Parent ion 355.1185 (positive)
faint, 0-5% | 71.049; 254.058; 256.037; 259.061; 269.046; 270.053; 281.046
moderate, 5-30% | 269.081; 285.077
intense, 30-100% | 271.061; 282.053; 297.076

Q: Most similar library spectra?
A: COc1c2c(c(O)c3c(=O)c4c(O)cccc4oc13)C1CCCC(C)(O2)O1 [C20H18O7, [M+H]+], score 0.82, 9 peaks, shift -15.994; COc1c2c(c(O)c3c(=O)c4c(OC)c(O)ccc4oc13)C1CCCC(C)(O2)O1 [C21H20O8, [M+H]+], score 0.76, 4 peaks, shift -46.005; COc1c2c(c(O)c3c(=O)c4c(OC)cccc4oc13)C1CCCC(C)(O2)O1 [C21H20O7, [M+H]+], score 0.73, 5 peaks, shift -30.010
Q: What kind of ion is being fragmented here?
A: [M+H]+
Q: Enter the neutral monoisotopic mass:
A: 354.1103
Q: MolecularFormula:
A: C20H18O6
Q: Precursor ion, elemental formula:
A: C20H19O6+
Q: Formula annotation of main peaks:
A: 297.076 C17H13O5+, 285.077 C16H13O5+, 282.053 C16H10O5+, 271.061 C15H11O5+, 269.081 C16H13O4+
Q: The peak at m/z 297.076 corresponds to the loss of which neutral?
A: C3H6O
Q: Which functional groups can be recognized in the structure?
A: phenol; methoxy; benzene ring
Q: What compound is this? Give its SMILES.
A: c12cc3oc4cccc(OC)c4c(=O)c3c(O)c1C1CCCC(C)(O2)O1
Q: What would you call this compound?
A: Chaetoxanthone B
Q: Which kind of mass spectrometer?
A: Orbitrap ID-X
Q: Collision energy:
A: 45% (normalized)
